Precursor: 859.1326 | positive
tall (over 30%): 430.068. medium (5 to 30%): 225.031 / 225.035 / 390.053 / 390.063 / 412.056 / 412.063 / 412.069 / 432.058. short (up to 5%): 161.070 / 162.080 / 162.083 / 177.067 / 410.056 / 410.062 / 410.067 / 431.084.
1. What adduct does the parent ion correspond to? [2M+H]+
2. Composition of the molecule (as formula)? C17H14F3N3O5S
3. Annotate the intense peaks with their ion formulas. 161.070 C9H9N2O+
4. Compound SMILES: Cn1c(=O)n(C)c2ccc(S(=O)(=O)Nc3ccc(C(=O)O)c(C(F)(F)F)c3)cc21
5. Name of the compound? 4-(1,3-dimethyl-2-oxo-2,3-dihydro-1H-1,3-benzodiazole-5-sulfonamido)-2-(trifluoromethyl)benzoic acid
6. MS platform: Bruker timsTOF Pro 2
7. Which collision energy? 20/40/60 eV combined
8. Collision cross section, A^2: 260.2
